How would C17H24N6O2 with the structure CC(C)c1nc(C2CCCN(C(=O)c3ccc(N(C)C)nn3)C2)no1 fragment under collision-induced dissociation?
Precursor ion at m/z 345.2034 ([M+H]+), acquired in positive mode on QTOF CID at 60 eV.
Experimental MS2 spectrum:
m/z (Th)	66.0348	67.0426	68.0505	78.0347	79.0425	80.0381	81.0456	81.0580	93.0452	94.0656	95.0619	105.0454	107.0482	122.0604	122.0720	150.0669
INTENSITY	4	2	8	8	86	8	16	2	76	100	34	5	11	45	13	28
ann	C4H4N+	C4H5N+	C4H6N+	C5H4N+	C5H5N+	C4H4N2+	C4H5N2+	C5H7N+	C5H5N2+	C6H8N+	C5H7N2+	C6H5N2+	-	C7H8NO+	C6H8N3+	C7H8N3O+
Collision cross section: 184.0
